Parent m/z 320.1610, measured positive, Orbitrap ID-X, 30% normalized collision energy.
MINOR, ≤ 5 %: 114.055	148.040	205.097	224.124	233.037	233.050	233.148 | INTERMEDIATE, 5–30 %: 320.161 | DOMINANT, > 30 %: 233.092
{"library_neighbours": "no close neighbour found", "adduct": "[M+H]+", "formula": "C16H21N3O4", "class": "Benzene and substituted derivatives / Benzoic acids and derivatives", "smiles": "Nc1cc(C(=O)N2CCOCC2)cc(C(=O)N2CCOCC2)c1"}
